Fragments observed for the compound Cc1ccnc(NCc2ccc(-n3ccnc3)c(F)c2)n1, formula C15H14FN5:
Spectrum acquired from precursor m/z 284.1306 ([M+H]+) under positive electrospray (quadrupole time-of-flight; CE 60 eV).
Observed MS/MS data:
{101.0392, 25}
{107.0296, 31} = C7H4F+
{108.0374, 36} = C7H5F+
{148.0561, 100}
{155.0610, 31} = C10H7N2+
{156.0684, 26}
{175.0668, 33} = C10H8FN2+
{176.0747, 57} = C10H9FN2+
